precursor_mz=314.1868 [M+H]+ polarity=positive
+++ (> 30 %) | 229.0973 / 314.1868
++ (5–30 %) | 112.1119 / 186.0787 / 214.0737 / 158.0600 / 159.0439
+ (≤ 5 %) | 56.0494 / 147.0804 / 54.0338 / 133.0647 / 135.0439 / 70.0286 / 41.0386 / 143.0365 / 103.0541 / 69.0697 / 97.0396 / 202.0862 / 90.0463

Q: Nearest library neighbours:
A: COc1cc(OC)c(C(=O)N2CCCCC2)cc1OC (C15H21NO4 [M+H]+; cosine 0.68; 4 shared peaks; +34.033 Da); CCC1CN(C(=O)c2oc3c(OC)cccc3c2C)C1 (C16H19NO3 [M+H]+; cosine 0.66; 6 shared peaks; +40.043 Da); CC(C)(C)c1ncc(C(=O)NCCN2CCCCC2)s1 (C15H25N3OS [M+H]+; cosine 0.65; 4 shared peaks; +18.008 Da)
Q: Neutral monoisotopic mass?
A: 313.1790
Q: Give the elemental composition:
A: C18H23N3O2
Q: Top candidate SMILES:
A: COc1ccc(-c2cc(=O)n(CCN3CCCCC3)cn2)cc1
Q: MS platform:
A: Orbitrap ID-X, MSn scans merged into one pseudo-MS2
Q: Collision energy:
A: stepped or merged NCE 20/30/40/60
